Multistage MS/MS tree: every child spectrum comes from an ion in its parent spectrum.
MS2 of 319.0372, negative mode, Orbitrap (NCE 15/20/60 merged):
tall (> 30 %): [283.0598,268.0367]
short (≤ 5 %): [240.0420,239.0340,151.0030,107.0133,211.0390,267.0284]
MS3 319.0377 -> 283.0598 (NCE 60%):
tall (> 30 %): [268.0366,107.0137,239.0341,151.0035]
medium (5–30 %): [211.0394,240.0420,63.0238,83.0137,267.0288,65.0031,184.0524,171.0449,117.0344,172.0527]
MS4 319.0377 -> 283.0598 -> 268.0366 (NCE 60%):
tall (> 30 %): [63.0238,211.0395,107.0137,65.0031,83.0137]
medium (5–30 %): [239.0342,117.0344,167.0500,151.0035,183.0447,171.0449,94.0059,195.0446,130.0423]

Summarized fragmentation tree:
C16H12ClO5- -(ClH)-> C16H11O5- -(CH3)-> C15H8O5-
ADDUCT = [M+Cl]-
FORMULA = C16H12O5
NAME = acacetin
SMILES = COc1ccc(-c2cc(=O)c3c(O)cc(O)cc3o2)cc1
REPORTED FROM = Ginkgo biloba, Carthamus tinctorius, Volkameria inermis, Salvia yosgadensis and 105 more
